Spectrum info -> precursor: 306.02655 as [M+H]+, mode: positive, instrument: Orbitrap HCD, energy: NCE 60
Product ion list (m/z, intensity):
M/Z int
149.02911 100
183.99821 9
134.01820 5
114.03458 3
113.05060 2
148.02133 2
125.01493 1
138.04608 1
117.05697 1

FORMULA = C14H9ClFN3S
NAME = N-[4-(3-chlorophenyl)-1,3-thiazol-2-yl]-5-fluoropyridin-2-amine
SMILES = Fc1ccc(Nc2nc(-c3cccc(Cl)c3)cs2)nc1
